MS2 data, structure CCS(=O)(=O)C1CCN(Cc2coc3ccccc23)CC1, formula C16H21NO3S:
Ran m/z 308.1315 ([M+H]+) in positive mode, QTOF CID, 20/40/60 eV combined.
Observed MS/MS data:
77.040	81	C6H5+
82.066	22	C5H8N+
103.055	144	C8H7+
131.050	999	C9H7O+
308.132	186	C16H22NO3S+
